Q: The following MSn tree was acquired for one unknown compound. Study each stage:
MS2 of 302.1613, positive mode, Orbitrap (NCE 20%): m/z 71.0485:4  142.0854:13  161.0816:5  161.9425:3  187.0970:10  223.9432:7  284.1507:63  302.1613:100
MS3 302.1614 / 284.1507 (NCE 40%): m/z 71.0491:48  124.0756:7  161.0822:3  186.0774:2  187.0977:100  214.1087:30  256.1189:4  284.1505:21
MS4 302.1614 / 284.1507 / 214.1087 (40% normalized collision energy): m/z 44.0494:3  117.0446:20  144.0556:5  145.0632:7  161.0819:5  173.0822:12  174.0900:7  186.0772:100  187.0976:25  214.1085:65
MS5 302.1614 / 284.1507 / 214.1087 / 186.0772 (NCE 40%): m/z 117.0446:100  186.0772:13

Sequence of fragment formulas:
C15H20N5O2+, minus H2O gives C15H18N5O+, minus C4H6O gives C11H12N5+, minus C2H4 gives C9H8N5+
{"adduct": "[M+H]+", "formula": "C15H19N5O2", "smiles": "O=C(NCCNc1cc(-n2cccc2)ncn1)C1CCCO1"}
